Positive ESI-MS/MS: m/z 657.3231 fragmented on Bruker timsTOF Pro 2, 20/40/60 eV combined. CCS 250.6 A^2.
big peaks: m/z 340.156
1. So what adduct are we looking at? [2M+Na]+
2. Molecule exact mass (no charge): 317.1661
3. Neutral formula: C15H27NO4S
